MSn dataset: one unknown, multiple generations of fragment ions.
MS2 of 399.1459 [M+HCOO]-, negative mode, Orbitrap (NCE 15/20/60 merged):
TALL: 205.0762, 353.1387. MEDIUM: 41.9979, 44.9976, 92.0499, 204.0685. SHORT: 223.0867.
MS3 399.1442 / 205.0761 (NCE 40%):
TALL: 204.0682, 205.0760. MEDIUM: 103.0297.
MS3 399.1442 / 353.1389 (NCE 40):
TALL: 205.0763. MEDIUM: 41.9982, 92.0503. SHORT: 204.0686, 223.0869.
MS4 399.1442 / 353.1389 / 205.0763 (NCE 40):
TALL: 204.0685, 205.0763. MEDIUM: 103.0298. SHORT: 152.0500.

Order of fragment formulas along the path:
C23H19N4O3-, minus C9H10N2O3 gives C14H9N2-
C23H19N4O3-, minus CH2O2 gives C22H17N4O-, minus C8H8N2O gives C14H9N2-
formula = C22H18N4O
smiles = c1cccnc1-c1cc(C(=O)NCCc2ccncc2)c2ccccc2n1
